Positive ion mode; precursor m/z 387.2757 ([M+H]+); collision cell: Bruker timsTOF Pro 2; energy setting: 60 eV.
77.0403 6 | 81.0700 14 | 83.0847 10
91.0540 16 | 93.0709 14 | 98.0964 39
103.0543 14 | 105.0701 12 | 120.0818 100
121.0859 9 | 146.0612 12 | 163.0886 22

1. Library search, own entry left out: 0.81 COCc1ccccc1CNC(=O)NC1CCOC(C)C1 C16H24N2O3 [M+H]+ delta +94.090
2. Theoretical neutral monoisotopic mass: 386.2682
3. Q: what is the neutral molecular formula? C22H34N4O2
4. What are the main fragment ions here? 163.0886 C9H11N2O+, 146.0612 C9H8NO+, 120.0818 C8H10N+, 103.0543 C8H7+, 98.0964 C6H12N+, 93.0709 C7H9+, 91.0540 C7H7+, 81.0700 C6H9+
5. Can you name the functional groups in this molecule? urea, benzene ring
6. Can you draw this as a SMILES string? O=C(NCc1cccc(CNC(=O)NC2CCCCC2)c1)NC1CCCCC1
7. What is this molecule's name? 1-cyclohexyl-3-[(3-{[(cyclohexylcarbamoyl)amino]methyl}phenyl)methyl]urea
